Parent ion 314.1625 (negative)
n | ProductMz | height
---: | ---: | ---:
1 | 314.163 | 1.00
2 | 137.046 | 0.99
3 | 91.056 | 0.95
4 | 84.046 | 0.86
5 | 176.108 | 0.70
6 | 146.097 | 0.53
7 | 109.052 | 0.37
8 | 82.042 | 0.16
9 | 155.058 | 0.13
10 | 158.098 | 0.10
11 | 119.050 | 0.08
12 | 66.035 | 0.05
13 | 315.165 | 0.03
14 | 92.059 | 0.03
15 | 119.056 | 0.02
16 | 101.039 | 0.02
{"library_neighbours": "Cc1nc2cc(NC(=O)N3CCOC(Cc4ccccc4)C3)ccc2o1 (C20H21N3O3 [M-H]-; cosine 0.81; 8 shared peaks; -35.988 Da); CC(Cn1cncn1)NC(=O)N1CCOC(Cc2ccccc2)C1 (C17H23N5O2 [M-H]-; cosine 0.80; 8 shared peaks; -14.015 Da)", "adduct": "[M-H]-", "neutral_mass": "315.1695", "candidate_formulas": "C16H21N5O2 (+0.8 ppm), C13H25ClF3N3 (+2.7 ppm), C9H26FN7S2 (+7.2 ppm), C11H27FN3O4P (-8.1 ppm), C9H26N5O5P (+8.3 ppm); 24 CHNOPSFCl formulas within 10 ppm", "formula": "C16H21N5O2", "fragments": "176.108 C11H14NO-; 158.098 C11H12N-; 146.097 C10H12N-; 137.046 C5H5N4O-; 109.052 C4H5N4-; 91.056 C7H7-; 84.046 C4H6NO-; 82.042 C3H4N3-", "rdbe": "9", "groups": "urea, benzene ring, morpholine", "smiles": "Cn1ncnc1CNC(=O)N1CCOC(Cc2ccccc2)C1", "name": "2-benzyl-N-[(1-methyl-1H-1,2,4-triazol-5-yl)methyl]morpholine-4-carboxamide", "instrument": "Bruker timsTOF Pro 2", "collision_energy": "20/40/60 eV combined", "ccs": "179.6"}
